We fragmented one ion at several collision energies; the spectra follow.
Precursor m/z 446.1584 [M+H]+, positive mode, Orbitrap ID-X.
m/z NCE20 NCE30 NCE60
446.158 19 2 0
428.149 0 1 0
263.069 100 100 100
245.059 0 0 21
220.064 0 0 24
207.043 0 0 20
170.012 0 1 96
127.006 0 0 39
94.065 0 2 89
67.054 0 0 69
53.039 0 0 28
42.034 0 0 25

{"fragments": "263.069 C12H12ClN4O+, 245.059 C12H10ClN4+, 220.064 C11H11ClN3+, 207.043 C9H8ClN4+, 94.065 C6H8N+, 67.054 C5H7+, 53.039 C4H5+, 42.034 C2H4N+", "formula": "C21H24ClN5O4", "smiles": "COc1cc(NC(=O)C2CCCN(c3nnc4ccc(Cl)cn34)C2)cc(OC)c1OC", "name": "1-{6-CHLORO-[1,2,4]TRIAZOLO[4,3-A]PYRIDIN-3-YL}-N-(3,4,5-TRIMETHOXYPHENYL)PIPERIDINE-3-CARBOXAMIDE"}
